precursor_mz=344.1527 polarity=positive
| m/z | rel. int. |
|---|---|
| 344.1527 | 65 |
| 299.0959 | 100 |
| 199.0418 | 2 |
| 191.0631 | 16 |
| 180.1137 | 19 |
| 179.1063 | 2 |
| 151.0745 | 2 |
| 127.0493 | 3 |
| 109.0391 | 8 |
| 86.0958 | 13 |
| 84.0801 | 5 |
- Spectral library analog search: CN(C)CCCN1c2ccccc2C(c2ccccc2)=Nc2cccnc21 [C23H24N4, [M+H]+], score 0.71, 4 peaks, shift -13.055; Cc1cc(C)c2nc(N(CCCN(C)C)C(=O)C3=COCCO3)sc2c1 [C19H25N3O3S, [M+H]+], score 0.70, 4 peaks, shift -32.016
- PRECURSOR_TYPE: [M+H]+
- Which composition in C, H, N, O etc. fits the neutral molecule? C17H21N5OS
- Product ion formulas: 299.0959 C15H15N4OS+; 191.0631 C10H11N2S+; 180.1137 C9H14N3O+
- From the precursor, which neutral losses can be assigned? C2H7N (dimethylamine or ethylamine) to 299.0959
- What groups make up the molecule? amide; tertiary amine; benzene ring; pyrazole; thiazole
- Suggested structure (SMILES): CN(C)CCCN(C(=O)c1ccn(C)n1)c1nc2ccccc2s1
- Instrument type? Orbitrap ID-X
- Which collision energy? NCE 20
